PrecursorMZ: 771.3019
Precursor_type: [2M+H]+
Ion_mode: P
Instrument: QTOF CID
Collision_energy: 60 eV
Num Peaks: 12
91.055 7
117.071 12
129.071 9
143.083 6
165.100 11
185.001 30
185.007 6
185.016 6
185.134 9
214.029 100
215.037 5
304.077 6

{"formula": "C20H23N3O3S", "fragments": "185.134 C14H17+, 185.001 C6H5N2O3S+, 129.071 C10H9+, 117.071 C9H9+, 91.055 C7H7+", "diagnostic_ions": "91.055 = benzyl/tropylium", "name": "6-{1-phenyl-2-azaspiro[3.5]nonane-2-carbonyl}pyridine-3-sulfonamide", "smiles": "NS(=O)(=O)c1ccc(C(=O)N2CC3(CCCCC3)C2c2ccccc2)nc1"}
